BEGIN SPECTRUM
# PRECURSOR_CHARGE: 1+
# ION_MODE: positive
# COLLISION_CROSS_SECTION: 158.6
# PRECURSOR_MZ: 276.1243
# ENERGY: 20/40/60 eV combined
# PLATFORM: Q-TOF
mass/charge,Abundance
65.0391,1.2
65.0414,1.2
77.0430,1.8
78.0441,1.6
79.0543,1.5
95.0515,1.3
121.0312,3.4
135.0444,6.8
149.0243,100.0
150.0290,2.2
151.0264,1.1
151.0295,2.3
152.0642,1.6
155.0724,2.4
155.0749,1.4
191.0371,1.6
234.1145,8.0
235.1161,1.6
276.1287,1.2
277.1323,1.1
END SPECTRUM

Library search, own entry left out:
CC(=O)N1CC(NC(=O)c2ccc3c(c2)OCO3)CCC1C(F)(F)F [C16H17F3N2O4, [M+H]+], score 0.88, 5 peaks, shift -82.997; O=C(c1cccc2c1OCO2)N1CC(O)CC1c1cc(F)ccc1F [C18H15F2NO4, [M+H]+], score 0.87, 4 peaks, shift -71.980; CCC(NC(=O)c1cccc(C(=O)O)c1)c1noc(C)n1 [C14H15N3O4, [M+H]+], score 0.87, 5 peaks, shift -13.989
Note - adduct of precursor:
[M+H-H2O]+
Determine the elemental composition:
C15H19NO5
Structural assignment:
CC(C)CN(CCC(=O)O)C(=O)c1cccc2c1OCO2
